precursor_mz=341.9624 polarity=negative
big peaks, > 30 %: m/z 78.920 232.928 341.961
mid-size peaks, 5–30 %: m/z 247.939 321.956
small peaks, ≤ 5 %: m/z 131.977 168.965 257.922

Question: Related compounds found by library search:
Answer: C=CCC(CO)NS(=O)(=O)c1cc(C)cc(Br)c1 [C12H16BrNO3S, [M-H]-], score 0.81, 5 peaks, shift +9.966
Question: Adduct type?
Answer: [M-H]-
Question: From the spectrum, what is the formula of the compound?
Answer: C10H12BrF2NO3S
Question: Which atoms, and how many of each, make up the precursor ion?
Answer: C10H11BrF2NO3S-
Question: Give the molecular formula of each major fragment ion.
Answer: 321.956 C10H10BrFNO3S-; 247.939 C7H7BrNO2S-; 78.920 Br-
Question: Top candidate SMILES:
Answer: Cc1c(Br)cccc1S(=O)(=O)NCC(F)(F)CO
Question: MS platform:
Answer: Bruker timsTOF Pro 2
Question: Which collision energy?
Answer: stepped 20/40/60 eV
Question: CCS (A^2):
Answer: 158.5
